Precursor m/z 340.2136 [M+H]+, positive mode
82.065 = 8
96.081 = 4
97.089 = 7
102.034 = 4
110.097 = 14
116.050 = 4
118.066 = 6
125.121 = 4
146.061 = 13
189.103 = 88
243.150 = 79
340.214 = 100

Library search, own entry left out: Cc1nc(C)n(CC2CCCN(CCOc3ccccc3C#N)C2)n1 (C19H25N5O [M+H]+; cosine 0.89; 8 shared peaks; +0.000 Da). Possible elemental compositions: C19H25N5O (+1.2 ppm), C15H30FNO6 (+1.8 ppm), C15H33NO5S (-4.8 ppm), C16H31F2NO2S (+5.8 ppm), C17H35Cl2NO (-9.6 ppm); 23 CHNOPSFCl formulas within 10 ppm. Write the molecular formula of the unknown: C19H25N5O. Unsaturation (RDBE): 10. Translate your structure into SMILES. Cc1nc(C)n(CC2CCCN(CCOc3ccc(C#N)cc3)C2)n1. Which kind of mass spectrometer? Bruker timsTOF Pro 2. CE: stepped 20/40/60 eV. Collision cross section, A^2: 173.5.
